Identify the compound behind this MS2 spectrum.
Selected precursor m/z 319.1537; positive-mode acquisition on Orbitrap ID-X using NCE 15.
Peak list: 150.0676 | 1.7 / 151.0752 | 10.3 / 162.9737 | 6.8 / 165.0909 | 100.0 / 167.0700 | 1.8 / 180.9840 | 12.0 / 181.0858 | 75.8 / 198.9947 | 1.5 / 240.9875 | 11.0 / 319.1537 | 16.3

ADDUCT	[M+H]+
FORMULA	C18H22O5
SMILES	COc1ccc(CCc2cc(OC)c(O)c(OC)c2)cc1OC
NAME	Chrysotoxine
